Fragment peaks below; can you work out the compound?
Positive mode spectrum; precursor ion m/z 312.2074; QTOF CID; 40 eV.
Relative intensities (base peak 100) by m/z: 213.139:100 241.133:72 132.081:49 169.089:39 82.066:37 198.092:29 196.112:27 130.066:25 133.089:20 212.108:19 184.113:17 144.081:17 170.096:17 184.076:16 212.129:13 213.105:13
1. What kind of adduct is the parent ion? [M+H]+
2. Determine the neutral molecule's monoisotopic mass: 311.1998
3. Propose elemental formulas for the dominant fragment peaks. 241.133 C15H17N2O+, 213.139 C14H17N2+, 198.092 C13H12NO+, 196.112 C14H14N+, 169.089 C12H11N+, 132.081 C9H10N+, 130.066 C9H8N+, 82.066 C5H8N+
4. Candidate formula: C19H25N3O
5. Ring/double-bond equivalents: 9
6. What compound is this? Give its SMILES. O=C(N1CCc2c(CN3CCCC3)cccc21)C12CC1CCN2
